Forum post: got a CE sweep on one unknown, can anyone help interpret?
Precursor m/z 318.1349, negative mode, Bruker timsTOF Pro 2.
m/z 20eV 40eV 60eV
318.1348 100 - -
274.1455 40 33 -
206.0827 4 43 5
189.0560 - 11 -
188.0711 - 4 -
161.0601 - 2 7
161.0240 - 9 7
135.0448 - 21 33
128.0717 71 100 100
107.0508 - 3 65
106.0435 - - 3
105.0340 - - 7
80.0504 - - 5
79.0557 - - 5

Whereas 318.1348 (C17H20NO5-) is the most intense fragment under gentle conditions, 128.0717 (C6H10NO2-) prevails under harsh ones.
1. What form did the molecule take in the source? [M-H]-
2. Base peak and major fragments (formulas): 274.1455 C16H20NO3-; 206.0827 C11H12NO3-; 189.0560 C11H9O3-; 135.0448 C8H7O2-; 128.0717 C6H10NO2-; 107.0508 C7H7O-
3. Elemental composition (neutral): C17H21NO5
4. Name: 1-[3-(2,3-dihydro-1,4-benzodioxin-6-yl)propanoyl]piperidine-3-carboxylic acid
5. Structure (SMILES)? C(Cc1ccc2c(c1)OCCO2)C(=O)N1CCCC(C(=O)O)C1
